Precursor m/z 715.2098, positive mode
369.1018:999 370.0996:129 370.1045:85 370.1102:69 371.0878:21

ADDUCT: [2M+Na]+
FORMULA: C16H18N4O3S
INSTRUMENT: Bruker timsTOF Pro 2
COLLISION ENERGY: 40 eV
CCS: 266.7
